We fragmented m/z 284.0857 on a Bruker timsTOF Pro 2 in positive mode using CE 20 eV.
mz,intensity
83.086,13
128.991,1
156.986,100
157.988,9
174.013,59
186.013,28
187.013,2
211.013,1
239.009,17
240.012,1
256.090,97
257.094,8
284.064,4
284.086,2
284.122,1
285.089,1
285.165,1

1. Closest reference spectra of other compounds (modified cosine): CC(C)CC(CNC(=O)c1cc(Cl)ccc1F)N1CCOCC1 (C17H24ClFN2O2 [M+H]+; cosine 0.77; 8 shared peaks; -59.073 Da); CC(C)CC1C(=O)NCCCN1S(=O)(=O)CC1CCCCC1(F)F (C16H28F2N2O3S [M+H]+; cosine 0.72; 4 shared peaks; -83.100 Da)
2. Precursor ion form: [M+H-H2O]+
3. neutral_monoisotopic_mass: 301.0881
4. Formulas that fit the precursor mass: C9H14F3N3O5 (+1.4 ppm), C15H15N3O2S (+1.6 ppm), C14H17ClFNO3 (+3.0 ppm), C11H15N3O7 (-6.7 ppm); 45 CHNOPSFCl formulas within 10 ppm
5. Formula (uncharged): C14H17ClFNO3
6. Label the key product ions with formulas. 256.090 C13H16ClFNO+, 186.013 C8H6ClFNO+, 174.013 C7H6ClFNO+, 156.986 C7H3ClFO+, 83.086 C6H11+
7. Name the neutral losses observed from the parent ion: CO (carbon monoxide) to 256.090
8. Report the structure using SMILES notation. OC(=O)C(CC)(CC)CNC(=O)c1cc(Cl)ccc1F
